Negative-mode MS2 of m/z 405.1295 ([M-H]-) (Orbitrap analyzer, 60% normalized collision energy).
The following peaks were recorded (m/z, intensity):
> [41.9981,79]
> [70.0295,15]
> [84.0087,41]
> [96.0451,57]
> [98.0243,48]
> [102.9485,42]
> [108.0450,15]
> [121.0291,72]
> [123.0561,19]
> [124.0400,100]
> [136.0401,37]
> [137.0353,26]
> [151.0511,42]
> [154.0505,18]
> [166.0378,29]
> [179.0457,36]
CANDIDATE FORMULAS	C21H19FN6S (-2.0 ppm), C19H22N2O8 (-2.1 ppm), C17H22ClF3N4O2 (-3.8 ppm), C18H20F2N6OS (-4.8 ppm); 86 CHNOPSFCl formulas within 5 ppm
FORMULA	C19H22N2O8
FRAGMENTS	124.0400 C6H6NO2-; 121.0291 C7H5O2-; 41.9981 CNO-
CLASS	Benzoic acids and derivatives
SMILES	C=C1CCOC2(C(O)C(C)(O)COC(=O)c3ccccc3)NC(=O)C1(O)NC2=O
NAME	Bicyclomycin benzoate
